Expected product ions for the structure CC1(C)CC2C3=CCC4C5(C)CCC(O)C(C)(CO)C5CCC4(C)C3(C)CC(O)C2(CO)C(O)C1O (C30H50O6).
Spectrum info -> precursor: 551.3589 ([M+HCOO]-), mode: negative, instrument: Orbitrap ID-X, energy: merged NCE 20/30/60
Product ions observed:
[505.353,100] [C30H49O6-]  [44.998,39]  [455.316,25] [C29H43O4-]  [551.358,22]  [101.060,14] [C5H9O2-]  [439.321,8] [C29H43O3-]  [401.270,5] [C25H37O4-]  [385.273,5] [C25H37O3-]  [427.322,4] [C28H43O3-]  [457.331,3] [C29H45O4-]  [407.295,3] [C28H39O2-]  [425.305,3] [C28H41O3-].
